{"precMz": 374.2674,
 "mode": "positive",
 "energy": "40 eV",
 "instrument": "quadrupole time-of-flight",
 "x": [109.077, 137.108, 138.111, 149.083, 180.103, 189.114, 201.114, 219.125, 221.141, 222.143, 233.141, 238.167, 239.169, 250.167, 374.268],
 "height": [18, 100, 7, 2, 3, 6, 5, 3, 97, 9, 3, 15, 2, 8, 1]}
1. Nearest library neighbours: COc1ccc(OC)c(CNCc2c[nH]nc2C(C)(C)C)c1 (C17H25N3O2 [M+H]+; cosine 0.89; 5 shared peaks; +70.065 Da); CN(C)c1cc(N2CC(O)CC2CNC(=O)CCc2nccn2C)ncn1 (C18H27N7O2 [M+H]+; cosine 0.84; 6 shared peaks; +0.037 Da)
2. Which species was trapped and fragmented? [M+H]+
3. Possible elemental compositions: C18H36ClN5O (-1.9 ppm), C19H31N7O (+3.0 ppm), C21H37F2NS (-3.6 ppm); 16 CHNOPSFCl formulas within 10 ppm
4. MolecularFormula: C19H31N7O
5. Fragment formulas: 250.167 C12H20N5O+, 238.167 C11H20N5O+, 221.141 C11H17N4O+, 219.125 C11H15N4O+, 201.114 C11H13N4+, 189.114 C10H13N4+, 137.108 C8H13N2+, 109.077 C6H9N2+
6. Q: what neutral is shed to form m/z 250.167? C7H12N2
7. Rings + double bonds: 8
8. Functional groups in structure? methoxy, primary amine, pyrrolidine, pyrazole, pyrimidine
9. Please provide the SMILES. CCn1nc(C)c(CN(C)c2cc(N3CC(OC)CC3CN)ncn2)c1C
